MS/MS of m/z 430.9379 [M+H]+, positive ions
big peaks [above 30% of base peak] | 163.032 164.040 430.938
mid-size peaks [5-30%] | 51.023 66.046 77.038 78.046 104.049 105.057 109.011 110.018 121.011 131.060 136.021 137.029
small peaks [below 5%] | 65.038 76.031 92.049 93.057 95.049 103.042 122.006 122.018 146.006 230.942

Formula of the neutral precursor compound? C14H11IN2O2S2. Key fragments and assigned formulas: 164.040 C8H8N2S+; 163.032 C8H7N2S+; 136.021 C7H6NS+; 78.046 C6H6+; 77.038 C6H5+. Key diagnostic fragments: 77.038 = phenyl. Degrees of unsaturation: 10. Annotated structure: c1(I)ccc(S(=O)(=O)Nc2nc3c(C)cccc3s2)cc1. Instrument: Orbitrap ID-X, MSn scans merged into one pseudo-MS2. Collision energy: NCE 20/30/40/45/60 merged.
